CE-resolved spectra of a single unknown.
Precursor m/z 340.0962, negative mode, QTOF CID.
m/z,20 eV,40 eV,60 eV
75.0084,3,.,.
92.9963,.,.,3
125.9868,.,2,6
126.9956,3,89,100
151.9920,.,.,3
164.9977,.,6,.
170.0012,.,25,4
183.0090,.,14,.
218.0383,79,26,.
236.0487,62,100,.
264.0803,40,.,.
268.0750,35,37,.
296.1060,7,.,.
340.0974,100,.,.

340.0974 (C16H19ClNO5-) dominates at low energy and 126.9956 (C6H4ClO-) at high energy.
Q: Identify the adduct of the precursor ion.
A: [M-H]-
Q: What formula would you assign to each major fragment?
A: 268.0750 C13H15ClNO3-; 264.0803 C14H15ClNO2-; 236.0487 C12H11ClNO2-; 218.0383 C12H9ClNO-; 170.0012 C7H5ClNO2-; 126.9956 C6H4ClO-
Q: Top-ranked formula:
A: C16H20ClNO5
Q: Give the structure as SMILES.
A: CCOc1cc(Cl)ccc1C(=O)N1CCC(COC)(C(=O)O)C1
